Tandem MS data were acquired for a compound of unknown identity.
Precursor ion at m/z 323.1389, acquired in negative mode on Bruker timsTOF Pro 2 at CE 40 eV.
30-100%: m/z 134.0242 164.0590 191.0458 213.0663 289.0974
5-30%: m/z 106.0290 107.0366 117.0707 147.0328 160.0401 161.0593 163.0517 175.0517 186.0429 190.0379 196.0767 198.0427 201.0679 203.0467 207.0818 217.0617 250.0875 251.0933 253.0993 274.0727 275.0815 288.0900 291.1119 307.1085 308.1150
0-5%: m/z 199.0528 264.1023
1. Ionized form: [M-H]-
2. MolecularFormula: C19H20N2O3
3. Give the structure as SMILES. c1(C(=O)NC)cc(OC)ccc1NC(=O)C1CC1c1ccccc1
